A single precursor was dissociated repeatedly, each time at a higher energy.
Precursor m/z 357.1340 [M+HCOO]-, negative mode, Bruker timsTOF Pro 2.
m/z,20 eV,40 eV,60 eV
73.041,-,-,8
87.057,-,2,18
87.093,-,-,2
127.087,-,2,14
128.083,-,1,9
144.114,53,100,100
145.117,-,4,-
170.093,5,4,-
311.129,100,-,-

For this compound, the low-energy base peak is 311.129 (C14H20ClN4O2-) and the high-energy base peak is 144.114 (C6H14N3O-).
Q: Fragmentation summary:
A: 311.129 C14H20ClN4O2-, 144.114 C6H14N3O-, 127.087 C6H11N2O-, 87.057 C3H7N2O-
Q: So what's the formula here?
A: C14H21ClN4O2
Q: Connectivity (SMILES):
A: CC(C)(N)CNC(=O)CNC(=O)NCc1ccc(Cl)cc1
